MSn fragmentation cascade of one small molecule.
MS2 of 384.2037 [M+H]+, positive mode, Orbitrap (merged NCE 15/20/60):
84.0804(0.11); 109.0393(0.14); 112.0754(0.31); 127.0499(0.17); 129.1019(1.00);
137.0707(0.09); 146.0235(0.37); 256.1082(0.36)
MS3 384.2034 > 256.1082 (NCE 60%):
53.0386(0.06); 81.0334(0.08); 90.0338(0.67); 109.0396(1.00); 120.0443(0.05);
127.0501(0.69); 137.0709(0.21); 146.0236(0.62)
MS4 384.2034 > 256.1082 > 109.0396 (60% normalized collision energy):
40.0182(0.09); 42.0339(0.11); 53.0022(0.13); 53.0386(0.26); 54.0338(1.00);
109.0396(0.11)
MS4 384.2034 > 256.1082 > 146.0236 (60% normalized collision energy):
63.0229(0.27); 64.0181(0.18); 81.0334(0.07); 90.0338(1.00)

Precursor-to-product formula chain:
C20H26N5O3+ -(C6H12N2O)-> C14H14N3O2+ -(C9H9NO)-> C5H5N2O+
C20H26N5O3+ -(C6H12N2O)-> C14H14N3O2+ -(C6H10N2)-> C8H4NO2+
- From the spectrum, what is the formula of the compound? C20H25N5O3
- Inferred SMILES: CCn1nc(C)cc1C(=O)Nc1ccccc1C(=O)N1CCC(C(N)=O)CC1
